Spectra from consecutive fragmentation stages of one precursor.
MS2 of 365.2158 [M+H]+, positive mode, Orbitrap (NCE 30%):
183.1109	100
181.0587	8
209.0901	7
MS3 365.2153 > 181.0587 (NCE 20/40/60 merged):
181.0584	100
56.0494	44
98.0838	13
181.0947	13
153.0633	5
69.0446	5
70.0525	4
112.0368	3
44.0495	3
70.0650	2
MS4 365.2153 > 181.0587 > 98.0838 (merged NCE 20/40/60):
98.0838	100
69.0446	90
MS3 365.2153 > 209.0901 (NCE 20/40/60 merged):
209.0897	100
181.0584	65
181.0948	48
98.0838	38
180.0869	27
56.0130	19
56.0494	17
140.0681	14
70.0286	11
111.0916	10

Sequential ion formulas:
C16H28F3N4O2+ -(C10H20N2O)-> C6H8F3N2O+
C16H28F3N4O2+ -(C8H16N2O)-> C8H12F3N2O+
{"formula": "C16H27F3N4O2", "smiles": "C1CN(CC(F)(F)F)CCCN1C(=O)NCC1CCN(C(C)=O)CC1"}
